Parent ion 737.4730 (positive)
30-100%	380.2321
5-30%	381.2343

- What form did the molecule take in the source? [2M+Na]+
- Molecular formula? C21H31N3O2
- Proposed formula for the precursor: C42H62N6NaO4+
- Ring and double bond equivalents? 8
- Which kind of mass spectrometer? Bruker timsTOF Pro 2
- Which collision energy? 20/40/60 eV combined
- CCS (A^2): 274.9
